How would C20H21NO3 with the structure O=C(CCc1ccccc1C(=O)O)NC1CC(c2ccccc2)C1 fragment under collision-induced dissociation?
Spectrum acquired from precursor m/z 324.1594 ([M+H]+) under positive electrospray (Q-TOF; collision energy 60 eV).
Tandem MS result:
M/Z:
77.0392; 91.0547; 103.0550; 115.0551; 116.0630; 127.0552; 128.0627; 129.0706; 131.0502; 131.0867
Abund:
46; 999; 192; 168; 261; 20; 69; 127; 80; 114
annotation:
C6H5+; C7H7+; C8H7+; C9H7+; C9H8+; C10H7+; C10H8+; C10H9+; C9H7O+; C10H11+
Ion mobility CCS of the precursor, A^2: 184.6
